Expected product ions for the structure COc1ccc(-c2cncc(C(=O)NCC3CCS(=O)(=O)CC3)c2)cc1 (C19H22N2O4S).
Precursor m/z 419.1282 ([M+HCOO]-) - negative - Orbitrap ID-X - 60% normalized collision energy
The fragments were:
# m/z|Intensity
41.9981|62
44.9978|211
63.9620|999
64.9698|238
154.0657|46
169.0529|97
170.0607|281
184.0766|35
